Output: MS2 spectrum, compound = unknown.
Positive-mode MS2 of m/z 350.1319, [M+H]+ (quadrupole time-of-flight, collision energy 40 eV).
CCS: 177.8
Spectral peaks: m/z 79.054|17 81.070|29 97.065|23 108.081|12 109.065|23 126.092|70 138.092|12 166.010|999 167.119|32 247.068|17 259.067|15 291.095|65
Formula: C17H17F2N3O3
Smiles: CNC(=O)C12CCOCC1CN(C(=O)c1c(F)cc(C#N)cc1F)C2
